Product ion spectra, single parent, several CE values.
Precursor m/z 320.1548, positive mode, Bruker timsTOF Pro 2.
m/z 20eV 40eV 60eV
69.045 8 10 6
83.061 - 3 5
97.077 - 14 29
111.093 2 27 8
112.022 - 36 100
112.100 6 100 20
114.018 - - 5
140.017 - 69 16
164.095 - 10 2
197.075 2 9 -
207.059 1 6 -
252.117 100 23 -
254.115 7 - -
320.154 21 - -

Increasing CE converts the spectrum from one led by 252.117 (C12H18N3OS+) to one led by 112.022 (C5H6NS+).
ADDUCT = [M+H]+
FRAGMENTS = 252.117 C12H18N3OS+, 140.017 C6H6NOS+, 112.100 C6H12N2+, 112.022 C5H6NS+, 111.093 C6H11N2+, 97.077 C5H9N2+
FORMULA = C15H21N5OS
SMILES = n1cc[nH]c1C1CN(C(=O)c2cnc(CC)s2)CCN1CC
